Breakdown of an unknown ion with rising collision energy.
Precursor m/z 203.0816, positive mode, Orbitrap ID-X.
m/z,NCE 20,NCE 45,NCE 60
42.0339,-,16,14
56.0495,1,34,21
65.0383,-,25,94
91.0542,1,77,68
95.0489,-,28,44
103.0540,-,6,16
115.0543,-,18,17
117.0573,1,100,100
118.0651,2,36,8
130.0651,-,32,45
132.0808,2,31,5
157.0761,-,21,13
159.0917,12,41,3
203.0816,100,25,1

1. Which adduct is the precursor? [M+H]+
2. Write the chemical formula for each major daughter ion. 159.0917 C10H11N2+; 157.0761 C10H9N2+; 95.0489 C6H7O+
3. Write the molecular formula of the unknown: C11H10N2O2
4. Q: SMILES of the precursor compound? Cc1cnn(-c2ccc(C(=O)O)cc2)c1
